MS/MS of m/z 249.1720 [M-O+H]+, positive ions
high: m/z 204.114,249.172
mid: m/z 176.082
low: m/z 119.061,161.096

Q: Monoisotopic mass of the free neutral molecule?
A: 264.1586
Q: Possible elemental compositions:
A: C11H25N2O3P (-2.4 ppm), C13H20N4O2 (+3.8 ppm), C13H28OS2 (+5.6 ppm), C10H24N4O2S (-8.9 ppm), C8H18F2N8 (-9.9 ppm); 9 CHNOPSFCl formulas within 10 ppm
Q: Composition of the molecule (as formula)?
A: C13H20N4O2
Q: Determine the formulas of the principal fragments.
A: 204.114 C11H14N3O+, 176.082 C9H10N3O+
Q: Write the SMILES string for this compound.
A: Cn1nc(C(=O)NCC2CNCCO2)cc1C1CC1
Q: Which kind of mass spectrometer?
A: Bruker timsTOF Pro 2
Q: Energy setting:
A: 20 eV
